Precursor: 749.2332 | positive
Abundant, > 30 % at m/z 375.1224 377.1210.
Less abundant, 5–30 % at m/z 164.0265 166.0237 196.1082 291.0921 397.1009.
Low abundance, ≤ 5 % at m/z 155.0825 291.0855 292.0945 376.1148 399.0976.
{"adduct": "[2M+H]+", "formula": "C18H19ClN4O3", "smiles": "COC1CC(c2nnc(C)o2)N(C(=O)Cn2ccc3ccc(Cl)cc32)C1", "instrument": "Bruker timsTOF Pro 2", "collision_energy": "40 eV"}
